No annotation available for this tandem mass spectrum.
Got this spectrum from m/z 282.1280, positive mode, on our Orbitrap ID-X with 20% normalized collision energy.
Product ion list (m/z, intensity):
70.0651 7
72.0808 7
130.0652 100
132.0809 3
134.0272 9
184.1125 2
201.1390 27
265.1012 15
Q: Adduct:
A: [M+H]+
Q: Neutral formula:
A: C13H19N3O2S
Q: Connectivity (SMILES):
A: NC1c2ccccc2CC1NS(=O)(=O)N1CCCC1
